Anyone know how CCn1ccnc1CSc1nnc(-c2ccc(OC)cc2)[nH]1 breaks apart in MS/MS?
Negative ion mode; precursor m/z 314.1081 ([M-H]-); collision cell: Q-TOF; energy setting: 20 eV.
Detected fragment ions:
Peak m/z & RelativeIntensity & assignment \\
118.0297 & 0.02 &  \\
162.0017 & 0.10 &  \\
177.0253 & 0.09 & C7H5N4S- \\
205.0317 & 1.00 & C9H7N3OS- \\
314.1080 & 0.34 & C15H16N5OS- \\
